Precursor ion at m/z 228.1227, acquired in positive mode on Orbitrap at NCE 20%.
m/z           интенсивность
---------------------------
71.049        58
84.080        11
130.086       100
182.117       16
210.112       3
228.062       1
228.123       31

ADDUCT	[M+H]+
NEUTRAL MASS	227.1158
PRECURSOR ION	C11H18NO4+
FRAGMENTS	182.117 C10H16NO2+; 130.086 C6H12NO2+; 71.049 C4H7O+
NEUTRAL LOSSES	CH2O2 (formic acid (or H2O + CO)) to 182.117
DIAGNOSTIC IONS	84.080 = tetrahydropyridinium (piperidine type)
FORMULA	C11H17NO4
RDBE	4
GROUPS	carboxylic acid; amide; piperidine
SMILES	O=C(O)C1CCCCN1C(=O)C1CCCO1
